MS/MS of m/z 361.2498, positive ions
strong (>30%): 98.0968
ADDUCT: [M+H]+
NEUTRAL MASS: 360.2413
FORMULA: C21H32N2O3
PRECURSOR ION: C21H33N2O3+
FRAGMENTS: 98.0968 C6H12N+
GROUPS: amide, aniline nitrogen, benzene ring, piperidine
SMILES: CC(C)CC(=O)N1CCC(CNc2ccccc2OC2CCOC2)CC1
INSTRUMENT: Bruker timsTOF Pro 2
COLLISION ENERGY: 40 eV
CCS: 182.1
